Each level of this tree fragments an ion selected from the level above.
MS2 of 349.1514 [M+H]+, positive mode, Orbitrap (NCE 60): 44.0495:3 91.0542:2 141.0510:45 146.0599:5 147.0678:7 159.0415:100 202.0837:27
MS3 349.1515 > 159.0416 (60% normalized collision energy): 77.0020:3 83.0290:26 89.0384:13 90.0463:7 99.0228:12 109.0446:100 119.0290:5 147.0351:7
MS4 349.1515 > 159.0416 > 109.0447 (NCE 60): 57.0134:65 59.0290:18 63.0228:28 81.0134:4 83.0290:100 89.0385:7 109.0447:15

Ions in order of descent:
C19H20F3N2O+ -(C11H14N2O)-> C8H6F3+ -(CF2)-> C7H6F+
{"formula": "C19H19F3N2O", "smiles": "O=c1cccc2n1CC1CC2CN(Cc2cccc(C(F)(F)F)c2)C1"}
